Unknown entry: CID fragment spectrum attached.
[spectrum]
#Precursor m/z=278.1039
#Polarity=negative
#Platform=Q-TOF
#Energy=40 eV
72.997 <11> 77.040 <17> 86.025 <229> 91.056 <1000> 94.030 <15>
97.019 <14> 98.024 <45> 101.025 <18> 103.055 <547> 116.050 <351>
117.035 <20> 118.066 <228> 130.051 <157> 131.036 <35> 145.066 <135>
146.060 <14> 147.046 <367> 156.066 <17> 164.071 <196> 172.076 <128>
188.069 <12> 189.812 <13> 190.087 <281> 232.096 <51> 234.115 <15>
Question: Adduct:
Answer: [M-H]-
Question: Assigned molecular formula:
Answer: C14H17NO5
Question: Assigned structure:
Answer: O=C(O)C(Cc1ccccc1)NC(=O)C1COCCO1
